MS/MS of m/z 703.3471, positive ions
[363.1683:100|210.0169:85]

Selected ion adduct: [2M+Na]+. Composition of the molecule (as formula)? C20H24N2O3. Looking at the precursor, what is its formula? C40H48N4NaO6+. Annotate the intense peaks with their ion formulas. 363.1683 C20H24N2NaO3+; 210.0169 C10H5NNaO3+. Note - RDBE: 10. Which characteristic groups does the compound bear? amide; pyridine; piperidine; furan. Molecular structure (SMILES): O=C(c1ccc(-c2ccco2)[nH]c1=O)N1CCC2(CCCCC2)CC1. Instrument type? Bruker timsTOF Pro 2. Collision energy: 60 eV. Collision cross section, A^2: 283.8.
